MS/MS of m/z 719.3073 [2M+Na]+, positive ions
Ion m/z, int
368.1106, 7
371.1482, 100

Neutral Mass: 348.1586
Formula: C20H20N4O2
Fragments: 371.1482 C20H20N4NaO2+
Instrument: Bruker timsTOF Pro 2
Collision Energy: 20 eV
Ccs: 256.1
